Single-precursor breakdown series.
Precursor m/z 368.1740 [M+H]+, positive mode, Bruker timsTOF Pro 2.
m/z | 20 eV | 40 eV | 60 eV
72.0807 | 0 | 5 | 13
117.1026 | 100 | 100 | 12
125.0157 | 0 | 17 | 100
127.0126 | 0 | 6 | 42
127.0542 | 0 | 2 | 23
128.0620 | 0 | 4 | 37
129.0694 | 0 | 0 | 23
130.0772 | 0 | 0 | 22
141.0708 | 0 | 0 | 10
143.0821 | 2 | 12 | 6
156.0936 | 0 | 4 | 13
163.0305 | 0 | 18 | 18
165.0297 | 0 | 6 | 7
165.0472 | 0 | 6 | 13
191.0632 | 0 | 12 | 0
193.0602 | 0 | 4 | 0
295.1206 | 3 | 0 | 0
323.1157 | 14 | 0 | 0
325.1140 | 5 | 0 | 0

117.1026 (C5H13N2O+) is most intense at low collision energy but is overtaken by 125.0157 (C7H6Cl+) at high collision energy.
1. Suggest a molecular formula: C18H26ClN3O3
2. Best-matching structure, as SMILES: CCNC(=O)C(C)NC(=O)NCC1(c2cccc(Cl)c2)CCOCC1
